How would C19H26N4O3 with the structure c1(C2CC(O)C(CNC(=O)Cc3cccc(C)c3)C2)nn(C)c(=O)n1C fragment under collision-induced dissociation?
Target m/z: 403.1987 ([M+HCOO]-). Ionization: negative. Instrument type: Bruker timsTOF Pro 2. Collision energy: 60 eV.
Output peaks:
140.0826 : 100, 105.0699 : 94, 131.0507 : 55, 225.1386 : 28, 123.0450 : 13, 125.0603 : 8
CCS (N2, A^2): 197.3
